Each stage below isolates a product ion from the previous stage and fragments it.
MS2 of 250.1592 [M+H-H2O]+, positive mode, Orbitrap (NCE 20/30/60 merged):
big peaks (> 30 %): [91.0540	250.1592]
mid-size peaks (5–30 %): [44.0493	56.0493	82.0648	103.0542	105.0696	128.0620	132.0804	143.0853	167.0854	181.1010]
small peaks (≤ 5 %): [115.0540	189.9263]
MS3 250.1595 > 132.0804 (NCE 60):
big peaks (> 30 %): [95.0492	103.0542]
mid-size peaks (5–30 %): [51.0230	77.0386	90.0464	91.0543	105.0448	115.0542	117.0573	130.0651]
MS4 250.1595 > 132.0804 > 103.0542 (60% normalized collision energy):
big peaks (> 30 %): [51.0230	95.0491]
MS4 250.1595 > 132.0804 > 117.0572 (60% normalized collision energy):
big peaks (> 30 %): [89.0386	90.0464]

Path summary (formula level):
C18H20N+ -(C9H10)-> C9H10N+ -(CH3N)-> C8H7+
C18H20N+ -(C9H10)-> C9H10N+ -(CH3)-> C8H7N+
formula	C18H21NO
class	Benzene and substituted derivatives / Diphenylmethanes
smiles	OC(c1ccccc1)(c1ccccc1)C1CCNCC1
name	Azacyclonol
